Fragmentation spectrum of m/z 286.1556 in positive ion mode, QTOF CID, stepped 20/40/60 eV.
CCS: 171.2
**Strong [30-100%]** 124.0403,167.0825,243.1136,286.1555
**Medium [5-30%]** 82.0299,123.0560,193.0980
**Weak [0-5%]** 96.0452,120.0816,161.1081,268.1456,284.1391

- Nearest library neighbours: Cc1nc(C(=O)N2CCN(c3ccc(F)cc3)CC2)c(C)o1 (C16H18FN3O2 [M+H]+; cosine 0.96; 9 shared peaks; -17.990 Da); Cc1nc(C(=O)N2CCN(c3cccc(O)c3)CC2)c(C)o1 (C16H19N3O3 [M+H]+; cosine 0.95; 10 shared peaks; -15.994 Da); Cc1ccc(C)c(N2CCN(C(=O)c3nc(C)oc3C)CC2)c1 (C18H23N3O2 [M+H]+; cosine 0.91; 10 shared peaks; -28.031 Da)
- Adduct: [M+H]+
- Chemical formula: C16H19N3O2
- Precursor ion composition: C16H20N3O2+
- What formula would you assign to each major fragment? 243.1136 C14H15N2O2+, 167.0825 C8H11N2O2+, 124.0403 C6H6NO2+
- Compound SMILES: N1(c2ccccc2)CCN(C(=O)c2nc(C)oc2C)CC1
- State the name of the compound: 1-(2,5-dimethyl-1,3-oxazole-4-carbonyl)-4-phenylpiperazine
